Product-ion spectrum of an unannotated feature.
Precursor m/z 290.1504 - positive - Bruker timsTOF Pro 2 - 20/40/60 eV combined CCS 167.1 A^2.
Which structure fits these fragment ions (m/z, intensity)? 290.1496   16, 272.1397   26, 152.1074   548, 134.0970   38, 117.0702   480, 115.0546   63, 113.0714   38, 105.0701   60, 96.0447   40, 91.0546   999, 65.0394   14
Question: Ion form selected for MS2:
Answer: [M+H]+
Question: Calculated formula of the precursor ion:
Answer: C15H20N3O3+
Question: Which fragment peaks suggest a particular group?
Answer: 91.0546 = benzyl/tropylium
Question: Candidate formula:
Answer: C15H19N3O3
Question: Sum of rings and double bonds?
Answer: 8
Question: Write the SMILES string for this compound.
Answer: Cc1cc(CNC(=O)NC(CO)Cc2ccccc2)on1
